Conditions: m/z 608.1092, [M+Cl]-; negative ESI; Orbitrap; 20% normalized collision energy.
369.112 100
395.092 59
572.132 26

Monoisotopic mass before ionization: 573.1406
Based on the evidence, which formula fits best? C25H22F3N7O4S
Identify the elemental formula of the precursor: C25H22ClF3N7O4S-
Parent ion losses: ClH (hydrogen chloride) to 572.132
How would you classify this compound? Amines
Structure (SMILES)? c1(OC(F)(F)F)ccc(NC(=O)Nc2ccc(N(C)c3ccnc(Nc4cccc(S(N)(=O)=O)c4)n3)cc2)cc1
